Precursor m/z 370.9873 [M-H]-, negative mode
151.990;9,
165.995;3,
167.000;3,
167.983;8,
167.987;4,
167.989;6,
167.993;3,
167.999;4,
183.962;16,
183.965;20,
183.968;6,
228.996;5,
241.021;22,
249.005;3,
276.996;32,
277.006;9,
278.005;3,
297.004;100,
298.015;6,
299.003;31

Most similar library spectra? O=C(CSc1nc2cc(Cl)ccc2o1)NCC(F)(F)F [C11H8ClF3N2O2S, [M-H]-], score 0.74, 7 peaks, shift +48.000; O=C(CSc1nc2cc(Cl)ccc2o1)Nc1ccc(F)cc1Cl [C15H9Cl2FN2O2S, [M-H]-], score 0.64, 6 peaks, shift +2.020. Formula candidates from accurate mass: C13H11Cl2N4O3P (0.0 ppm), C15H8ClF3N2O2S (-0.4 ppm), C14H10Cl2F4O3 (+0.7 ppm), C12H9ClN4O6S (+3.9 ppm), C12H12Cl2F2N2O3S (+8.6 ppm); 184 CHNOPSFCl formulas within 10 ppm. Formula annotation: C15H8ClF3N2O2S. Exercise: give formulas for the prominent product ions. 183.962 C7H3ClNOS-, 151.990 C7H3ClNO-. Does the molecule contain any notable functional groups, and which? amide; thioether; benzene ring; aryl fluoride; aryl chloride. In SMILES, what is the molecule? O=C(CSc1nc2cc(Cl)ccc2o1)Nc1ccc(F)c(F)c1F. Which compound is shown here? 2-[(5-chloro-1,3-benzoxazol-2-yl)sulfanyl]-N-(2,3,4-trifluorophenyl)acetamide. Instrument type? Bruker timsTOF Pro 2. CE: 40 eV. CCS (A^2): 174.4.
